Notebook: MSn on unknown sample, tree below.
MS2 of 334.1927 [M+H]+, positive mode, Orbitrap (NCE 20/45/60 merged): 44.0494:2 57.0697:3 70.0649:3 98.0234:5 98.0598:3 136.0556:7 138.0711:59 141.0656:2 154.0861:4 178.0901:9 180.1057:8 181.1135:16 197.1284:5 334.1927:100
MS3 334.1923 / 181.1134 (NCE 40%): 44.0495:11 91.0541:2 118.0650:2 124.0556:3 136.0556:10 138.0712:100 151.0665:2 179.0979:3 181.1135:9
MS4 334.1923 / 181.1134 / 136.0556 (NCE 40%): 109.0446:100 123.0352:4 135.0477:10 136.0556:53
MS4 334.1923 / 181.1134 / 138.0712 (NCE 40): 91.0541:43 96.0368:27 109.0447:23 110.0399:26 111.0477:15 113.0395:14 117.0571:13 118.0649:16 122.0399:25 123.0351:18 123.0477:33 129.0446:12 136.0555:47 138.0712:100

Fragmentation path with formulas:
C18H25FN3O2+, minus C8H11NO2 gives C10H14FN2+, minus C2H7N gives C8H7FN+
C18H25FN3O2+, minus C8H11NO2 gives C10H14FN2+, minus C2H5N gives C8H9FN+
Formula	C18H24FN3O2
Smiles	CC(C)CN1C(=O)CC(N2CCN(c3ccc(F)cc3)CC2)C1=O
